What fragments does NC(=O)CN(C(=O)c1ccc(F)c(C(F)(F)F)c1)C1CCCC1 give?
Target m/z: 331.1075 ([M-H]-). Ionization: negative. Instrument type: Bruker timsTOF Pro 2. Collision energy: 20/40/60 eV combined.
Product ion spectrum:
98.012|0.134
160.020|0.117
163.018|0.233
167.083|0.252
180.027|0.183
219.032|0.452
228.083|0.238
248.090|0.460
268.096|0.878
288.102|1.000
291.096|0.999
311.102|0.092
CCS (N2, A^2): 172.8
